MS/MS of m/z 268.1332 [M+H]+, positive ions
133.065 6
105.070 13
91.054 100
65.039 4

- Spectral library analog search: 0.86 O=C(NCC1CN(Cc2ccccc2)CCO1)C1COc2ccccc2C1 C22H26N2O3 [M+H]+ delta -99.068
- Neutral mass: 267.1259
- Possible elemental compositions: C17H17NO2 (0.0 ppm), C7H15F2N7O2 (+1.5 ppm), C9H21N3O4S (+2.4 ppm), C12H18ClN5 (+3.2 ppm), C14H18FNO3 (-4.3 ppm); 11 CHNOPSFCl formulas within 5 ppm
- Predicted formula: C17H17NO2
- Main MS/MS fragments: 133.065 C9H9O+; 105.070 C8H9+; 91.054 C7H7+; 65.039 C5H5+
- What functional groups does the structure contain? amide, benzene ring
- Putative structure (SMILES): O=C(NCc1ccccc1)C1CCOc2ccccc21
- Which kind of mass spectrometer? Orbitrap ID-X
- Which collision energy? NCE 60%
